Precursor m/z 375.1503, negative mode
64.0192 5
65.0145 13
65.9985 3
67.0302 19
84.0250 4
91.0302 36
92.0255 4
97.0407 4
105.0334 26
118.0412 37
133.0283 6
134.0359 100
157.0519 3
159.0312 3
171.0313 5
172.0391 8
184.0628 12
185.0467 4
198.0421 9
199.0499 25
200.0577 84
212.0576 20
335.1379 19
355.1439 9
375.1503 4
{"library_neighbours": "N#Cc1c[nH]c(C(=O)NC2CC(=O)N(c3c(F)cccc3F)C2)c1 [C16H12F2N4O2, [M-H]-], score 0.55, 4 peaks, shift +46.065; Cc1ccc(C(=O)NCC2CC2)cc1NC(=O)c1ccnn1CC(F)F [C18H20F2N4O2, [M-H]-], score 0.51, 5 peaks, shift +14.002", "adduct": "[M-H]-", "neutral_mass": "376.1572", "formula": "C16H18F2N8O", "smiles": "c1c(NC(=O)c2ccnn2CC(F)F)cnn1Cc1nnc2n1CCCC2", "instrument": "Orbitrap ID-X, MSn scans merged into one pseudo-MS2", "collision_energy": "stepped or merged NCE 15/20/30/40/60"}
